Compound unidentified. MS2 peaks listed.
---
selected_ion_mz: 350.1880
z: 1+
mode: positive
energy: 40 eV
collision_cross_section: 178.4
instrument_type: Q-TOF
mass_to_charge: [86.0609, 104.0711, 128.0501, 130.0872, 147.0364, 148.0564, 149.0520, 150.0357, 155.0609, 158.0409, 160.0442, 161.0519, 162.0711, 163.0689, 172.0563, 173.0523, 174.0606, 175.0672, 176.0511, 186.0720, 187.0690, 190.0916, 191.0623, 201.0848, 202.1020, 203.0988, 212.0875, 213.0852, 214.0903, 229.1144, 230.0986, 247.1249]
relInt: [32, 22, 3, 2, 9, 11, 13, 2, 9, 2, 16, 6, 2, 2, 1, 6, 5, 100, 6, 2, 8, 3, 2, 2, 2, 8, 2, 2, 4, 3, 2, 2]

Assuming [M+H]+, what neutral mass results? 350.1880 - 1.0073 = 349.1807 Da.
39 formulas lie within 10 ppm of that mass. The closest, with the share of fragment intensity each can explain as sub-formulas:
C18H24FN3O3 +1.6 ppm, 95%
C18H27N3O2S -4.8 ppm, 95%
C13H27N5O4S +6.7 ppm, 97%
C14H20FN9O +9.3 ppm, 97%
Tie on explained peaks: C18H24FN3O3 vs C13H27N5O4S. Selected C18H24FN3O3 at +1.6 ppm, RDBE 8.
My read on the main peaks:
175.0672 C10H8FN2+, loss of C8H17NO3
160.0442 C9H5FN2+, loss of C9H20NO3
149.0520 C8H6FN2+, loss of C10H19NO3
104.0711 C4H10NO2+, loss of C14H15FN2O
86.0609 C4H8NO+, loss of C14H17FN2O2
Fragments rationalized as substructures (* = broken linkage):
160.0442 *CN(C*)c1cccc(F)c1C#N
104.0711 *OCC(=O)N(C)C
86.0609 *CC(=O)N(C)C
Answer: C18H24FN3O3, CN(C)C(=O)COCC1CN(c2cccc(F)c2C#N)CC(C)(C)O1
